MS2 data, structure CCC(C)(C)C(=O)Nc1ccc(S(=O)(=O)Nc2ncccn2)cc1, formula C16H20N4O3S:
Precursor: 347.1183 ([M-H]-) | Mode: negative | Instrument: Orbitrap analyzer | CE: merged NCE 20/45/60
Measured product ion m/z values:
[92.0248, 10.9%] "C4H2N3-"|[92.0499, 9.0%] "C6H6N-"|[93.0326, 6.9%] "C4H3N3-"|[156.9943, 3.1%]|[184.0745, 20.1%]|[190.1227, 100.0%]|[283.1555, 17.2%]|[347.1173, 86.0%] "C16H19N4O3S-"
